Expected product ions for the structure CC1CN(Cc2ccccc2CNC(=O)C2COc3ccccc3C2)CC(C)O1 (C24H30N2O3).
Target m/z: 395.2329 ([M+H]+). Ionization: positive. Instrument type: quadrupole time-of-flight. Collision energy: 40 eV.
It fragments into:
HIGH (above 30% of base peak) | 120.081 [C8H10N+]
MID (5-30%) | 105.071 [C8H9+], 133.065 [C9H9O+], 218.155 [C14H20NO+], 280.134 [C18H18NO2+], 395.235 [C24H31N2O3+]
LOW (below 5%) | 93.071 [C7H9+], 118.066 [C8H8N+]
